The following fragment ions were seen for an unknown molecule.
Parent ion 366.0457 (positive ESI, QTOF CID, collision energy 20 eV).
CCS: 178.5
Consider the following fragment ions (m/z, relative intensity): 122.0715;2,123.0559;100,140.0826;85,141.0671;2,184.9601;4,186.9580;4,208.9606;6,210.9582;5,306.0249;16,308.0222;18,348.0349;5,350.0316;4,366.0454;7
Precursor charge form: [M+H]+. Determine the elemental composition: C15H16BrN3O3. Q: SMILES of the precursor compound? Cc1cc(C(=O)NC(CC(=O)O)c2cccc(Br)c2)nn1C.
